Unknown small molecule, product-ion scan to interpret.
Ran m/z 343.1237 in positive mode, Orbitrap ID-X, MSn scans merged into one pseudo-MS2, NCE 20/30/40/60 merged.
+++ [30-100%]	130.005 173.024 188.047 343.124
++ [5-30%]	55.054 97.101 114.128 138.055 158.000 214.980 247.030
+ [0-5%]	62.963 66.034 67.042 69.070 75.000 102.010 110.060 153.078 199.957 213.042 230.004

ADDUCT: [M+H]+
FORMULA: C16H23ClN2O2S
SMILES: COc1cc(NC(=S)NC2CCCCCC2)c(OC)cc1Cl
